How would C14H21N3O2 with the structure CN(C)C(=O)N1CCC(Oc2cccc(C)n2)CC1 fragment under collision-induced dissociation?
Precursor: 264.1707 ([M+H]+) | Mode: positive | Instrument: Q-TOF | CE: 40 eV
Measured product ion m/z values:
mz,intensity
67.0538,15
72.0443,100
92.0509,6
101.0709,5
110.0599,40
155.1186,6
